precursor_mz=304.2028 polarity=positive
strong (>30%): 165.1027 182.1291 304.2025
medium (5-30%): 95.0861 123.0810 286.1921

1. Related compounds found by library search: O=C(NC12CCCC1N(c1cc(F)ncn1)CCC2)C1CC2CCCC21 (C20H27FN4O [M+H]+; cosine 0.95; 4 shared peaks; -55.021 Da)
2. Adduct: [M+H]+
3. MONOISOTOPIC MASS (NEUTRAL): 303.1947
4. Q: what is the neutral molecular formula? C17H25N3O2
5. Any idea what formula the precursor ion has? C17H26N3O2+
6. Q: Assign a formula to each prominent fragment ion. 286.1921 C17H24N3O+; 182.1291 C9H16N3O+; 165.1027 C9H13N2O+; 123.0810 C8H11O+; 95.0861 C7H11+
7. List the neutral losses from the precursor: H2O (water) to 286.1921
8. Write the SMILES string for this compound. CCc1c(CC)n[nH]c(=O)c1CNC(=O)C1CC2CCC1C2
9. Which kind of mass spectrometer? Bruker timsTOF Pro 2
10. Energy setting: 20 eV
11. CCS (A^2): 176.4
